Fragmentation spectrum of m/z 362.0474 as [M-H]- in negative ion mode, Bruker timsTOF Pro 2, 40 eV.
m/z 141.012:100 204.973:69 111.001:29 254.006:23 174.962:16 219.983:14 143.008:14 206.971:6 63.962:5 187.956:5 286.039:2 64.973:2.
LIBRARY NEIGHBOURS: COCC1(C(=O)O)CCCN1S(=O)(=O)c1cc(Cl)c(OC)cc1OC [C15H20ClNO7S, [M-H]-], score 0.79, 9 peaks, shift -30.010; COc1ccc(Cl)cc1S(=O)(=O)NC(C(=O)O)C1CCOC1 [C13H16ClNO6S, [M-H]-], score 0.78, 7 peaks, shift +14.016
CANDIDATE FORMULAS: C14H18ClNO6S (+0.9 ppm), C9H19Cl2N5O4S (+3.3 ppm), C21H11F2NOS (+4.8 ppm); 130 CHNOPSFCl formulas within 10 ppm
FORMULA: C14H18ClNO6S
PRECURSOR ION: C14H17ClNO6S-
RDBE: 6
GROUPS: carboxylic acid; methoxy; sulfonamide; benzene ring; pyrrolidine; aryl chloride
NAME: 1-(4-chloro-2-methoxybenzenesulfonyl)-2-(methoxymethyl)pyrrolidine-2-carboxylic acid
SMILES: COCC1(C(=O)O)CCCN1S(=O)(=O)c1ccc(Cl)cc1OC
